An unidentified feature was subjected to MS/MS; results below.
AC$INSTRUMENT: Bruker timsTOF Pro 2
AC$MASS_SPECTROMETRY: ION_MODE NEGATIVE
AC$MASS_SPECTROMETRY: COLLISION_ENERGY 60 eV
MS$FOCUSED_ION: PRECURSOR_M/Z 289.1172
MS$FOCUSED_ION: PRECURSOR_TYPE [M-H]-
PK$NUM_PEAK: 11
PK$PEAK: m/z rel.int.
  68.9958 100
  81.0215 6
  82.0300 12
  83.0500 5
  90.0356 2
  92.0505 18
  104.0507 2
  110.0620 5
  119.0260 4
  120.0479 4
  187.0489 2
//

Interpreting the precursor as [M-H]- gives M = 289.1172 + 1.0073, i.e. 290.1245 Da.
28 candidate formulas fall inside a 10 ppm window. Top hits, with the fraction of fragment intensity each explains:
C13H17F3N2O2 +0.9 ppm, 100%
C6H17F3N8S -1.5 ppm, 82%
C10H18F4N2O3 -3.0 ppm, 75%
C6H14F4N8O +6.2 ppm, 78%
C13H17F3N2O2 is favoured by the fragmentation data (+0.9 ppm; RDBE 5).
Explaining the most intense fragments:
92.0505 C6H6N-, loss of C7H10F3NO2
82.0300 C4H4NO-, loss of C9H12F3NO
81.0215 C4H3NO-, loss of C9H13F3NO
68.9958 CF3-, loss of C12H16N2O2
Interpreted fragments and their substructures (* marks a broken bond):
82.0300 *c1noc(C)c1*
81.0215 *c1noc(C)c1*
68.9958 *C(F)(F)F
These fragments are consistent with N-(2-cyclopropyl-1,1,1-trifluoropropan-2-yl)-3-ethyl-5-methyl-1,2-oxazole-4-carboxamide, C13H17F3N2O2 (CCc1noc(C)c1C(=O)NC(C)(C1CC1)C(F)(F)F).
